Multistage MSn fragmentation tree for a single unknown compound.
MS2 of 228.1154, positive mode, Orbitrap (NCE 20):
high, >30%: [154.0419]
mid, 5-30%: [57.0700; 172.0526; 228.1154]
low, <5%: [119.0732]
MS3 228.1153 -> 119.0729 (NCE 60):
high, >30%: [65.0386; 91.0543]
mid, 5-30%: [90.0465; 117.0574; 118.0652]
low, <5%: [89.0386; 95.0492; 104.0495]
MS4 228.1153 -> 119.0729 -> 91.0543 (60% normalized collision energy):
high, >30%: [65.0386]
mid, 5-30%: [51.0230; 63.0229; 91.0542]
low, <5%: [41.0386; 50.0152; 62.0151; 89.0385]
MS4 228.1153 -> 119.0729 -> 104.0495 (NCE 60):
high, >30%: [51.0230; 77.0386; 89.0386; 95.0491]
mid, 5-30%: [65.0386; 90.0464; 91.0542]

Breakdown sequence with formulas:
C12H19ClNO+ -(C4H10ClO)-> C8H9N+ -(CH2N)-> C7H7+
C12H19ClNO+ -(C4H10ClO)-> C8H9N+ -(CH3)-> C7H6N+
What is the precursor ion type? [M+H]+. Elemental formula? C12H18ClNO. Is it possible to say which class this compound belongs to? Benzene and substituted derivatives / Halobenzenes. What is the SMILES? CC(C)(C)NCC(O)c1ccccc1Cl.
